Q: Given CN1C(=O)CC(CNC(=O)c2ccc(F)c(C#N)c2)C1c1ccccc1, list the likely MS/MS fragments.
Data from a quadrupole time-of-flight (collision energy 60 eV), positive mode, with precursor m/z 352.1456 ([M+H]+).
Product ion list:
• 91.0546 <35>
• 99.0109 <3>
• 100.0187 <15>
• 115.0546 <8>
• 116.0622 <5>
• 117.0702 <14>
• 120.0250 <53>
• 127.0548 <12>
• 128.0624 <16>
• 129.0702 <21>
• 131.0858 <7>
• 138.0353 <2>
• 148.0239 <100>
